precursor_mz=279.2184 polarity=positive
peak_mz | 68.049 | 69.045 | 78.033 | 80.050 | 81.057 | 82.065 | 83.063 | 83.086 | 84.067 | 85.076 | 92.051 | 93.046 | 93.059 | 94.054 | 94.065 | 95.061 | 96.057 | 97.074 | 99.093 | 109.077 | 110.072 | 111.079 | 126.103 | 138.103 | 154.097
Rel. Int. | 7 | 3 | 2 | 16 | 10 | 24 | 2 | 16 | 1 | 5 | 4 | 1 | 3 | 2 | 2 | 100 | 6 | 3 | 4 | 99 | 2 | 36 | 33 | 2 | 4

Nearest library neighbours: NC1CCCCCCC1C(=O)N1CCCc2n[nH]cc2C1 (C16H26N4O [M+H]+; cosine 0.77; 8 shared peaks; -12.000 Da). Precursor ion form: [M+H]+. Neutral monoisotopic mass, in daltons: 278.2107. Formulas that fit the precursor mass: C15H26N4O (+1.7 ppm), C13H31N2O2P (-4.3 ppm), C14H30O5 (+6.5 ppm), C8H23FN10 (+7.2 ppm); 6 CHNOPSFCl formulas within 10 ppm. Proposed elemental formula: C15H26N4O. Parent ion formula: C15H27N4O+. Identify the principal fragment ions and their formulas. 111.079 C7H11O+; 109.077 C6H9N2+; 95.061 C5H7N2+. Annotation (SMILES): C1CCC(N(C)CC(=O)Nc2c(C)nn(C)c2C)CC1. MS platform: Bruker timsTOF Pro 2. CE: 60 eV. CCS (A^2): 169.9.
